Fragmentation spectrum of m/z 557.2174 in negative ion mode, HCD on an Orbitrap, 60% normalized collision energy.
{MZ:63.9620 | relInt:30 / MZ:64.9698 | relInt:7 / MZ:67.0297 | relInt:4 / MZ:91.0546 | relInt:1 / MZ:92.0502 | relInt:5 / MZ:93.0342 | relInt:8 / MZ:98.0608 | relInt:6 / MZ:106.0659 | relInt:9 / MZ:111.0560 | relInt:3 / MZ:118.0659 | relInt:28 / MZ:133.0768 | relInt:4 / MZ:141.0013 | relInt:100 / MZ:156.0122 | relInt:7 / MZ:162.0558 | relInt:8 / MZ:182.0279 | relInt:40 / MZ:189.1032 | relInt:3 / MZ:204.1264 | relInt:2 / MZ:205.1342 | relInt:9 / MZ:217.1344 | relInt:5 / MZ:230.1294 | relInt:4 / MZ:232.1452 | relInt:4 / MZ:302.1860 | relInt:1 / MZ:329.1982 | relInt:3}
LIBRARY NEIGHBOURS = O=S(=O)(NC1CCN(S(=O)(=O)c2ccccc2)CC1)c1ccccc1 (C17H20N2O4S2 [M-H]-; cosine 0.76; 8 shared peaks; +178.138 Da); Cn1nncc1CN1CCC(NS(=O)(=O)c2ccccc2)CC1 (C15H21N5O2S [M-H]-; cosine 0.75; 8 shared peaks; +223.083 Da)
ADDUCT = [M-H]-
NEUTRAL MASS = 558.2261
FORMULA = C26H34N6O6S
SMILES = O=S(=O)(c1ccccc1)N1CCCC1C(=O)NC(Cc1ccc(NC(=O)CCCCN=C(N)N)cc1)C(=O)O
